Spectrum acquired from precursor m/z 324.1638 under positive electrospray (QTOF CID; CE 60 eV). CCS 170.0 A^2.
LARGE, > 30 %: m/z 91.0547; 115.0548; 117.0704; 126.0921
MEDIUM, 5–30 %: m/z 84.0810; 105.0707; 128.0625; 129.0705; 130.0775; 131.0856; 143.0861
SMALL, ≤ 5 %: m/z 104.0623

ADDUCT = [M+H]+
NEUTRAL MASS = 323.1555
PRECURSOR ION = C17H26NO3S+
FRAGMENTS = 129.0705 C10H9+; 126.0921 C7H12NO+; 117.0704 C9H9+; 115.0548 C9H7+; 91.0547 C7H7+
DIAGNOSTIC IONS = 91.0547 = benzyl/tropylium; 84.0810 = tetrahydropyridinium (piperidine type)
FORMULA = C17H25NO3S
RDBE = 6
GROUPS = amide; sulfone; benzene ring; piperidine
SMILES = CC(C)S(=O)(=O)CC(=O)N1CCCCC1Cc1ccccc1
